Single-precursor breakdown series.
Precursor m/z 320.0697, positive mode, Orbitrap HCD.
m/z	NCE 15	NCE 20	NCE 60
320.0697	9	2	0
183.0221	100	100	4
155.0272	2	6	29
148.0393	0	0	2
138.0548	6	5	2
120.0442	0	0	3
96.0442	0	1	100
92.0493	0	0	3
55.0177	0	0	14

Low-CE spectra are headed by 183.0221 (C7H7N2O2S+); high-CE spectra are headed by 96.0442 (C5H6NO+).
Q: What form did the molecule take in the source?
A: [M+H]+
Q: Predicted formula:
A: C14H13N3O4S
Q: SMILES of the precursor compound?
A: Cc1cc(=O)nc(SCC(=O)Nc2ccc3c(c2)OCO3)[nH]1
